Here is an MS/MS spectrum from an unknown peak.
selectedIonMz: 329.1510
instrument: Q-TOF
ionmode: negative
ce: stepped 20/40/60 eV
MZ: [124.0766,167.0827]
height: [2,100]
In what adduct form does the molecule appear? [M-H]-
Give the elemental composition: C18H22N2O4
Structure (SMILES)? Cc1noc(C(C)C)c1C(=O)NCC(C)(C(=O)O)c1ccccc1
